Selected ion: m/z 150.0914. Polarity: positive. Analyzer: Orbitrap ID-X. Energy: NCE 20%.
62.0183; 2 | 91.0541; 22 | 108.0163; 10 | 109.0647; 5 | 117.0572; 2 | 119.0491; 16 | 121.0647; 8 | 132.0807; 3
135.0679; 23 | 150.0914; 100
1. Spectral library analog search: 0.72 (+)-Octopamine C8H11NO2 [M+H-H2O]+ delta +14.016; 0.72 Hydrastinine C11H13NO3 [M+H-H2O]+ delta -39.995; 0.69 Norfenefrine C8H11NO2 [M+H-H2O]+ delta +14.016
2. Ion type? [M+H-H2O]+
3. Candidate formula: C9H13NO2
4. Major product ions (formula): 135.0679 C8H9NO+, 119.0491 C8H7O+, 91.0541 C7H7+
5. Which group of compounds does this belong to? Benzenoids > Phenols > 1-hydroxy-2-unsubstituted benzenoids
6. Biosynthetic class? Alkaloids; Tyrosine alkaloids
7. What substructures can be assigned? phenol, alcohol, secondary amine, benzene ring
8. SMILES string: CNCC(O)c1ccc(O)cc1
9. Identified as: (-)-Synephrine
